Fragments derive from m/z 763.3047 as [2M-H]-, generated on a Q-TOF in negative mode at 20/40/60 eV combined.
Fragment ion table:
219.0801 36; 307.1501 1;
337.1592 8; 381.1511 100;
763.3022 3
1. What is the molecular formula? C18H26N2O5S
2. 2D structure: CC(C)c1ccc(C(=O)O)cc1S(=O)(=O)NCC1(N2CCOCC2)CC1
